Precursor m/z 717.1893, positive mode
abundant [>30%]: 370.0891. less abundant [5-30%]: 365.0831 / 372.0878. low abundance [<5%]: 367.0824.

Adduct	[2M+Na]+
Neutral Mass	347.0991
Formula	C18H18FNO3S
Instrument	Bruker timsTOF Pro 2
Collision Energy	40 eV
Ccs	259.2
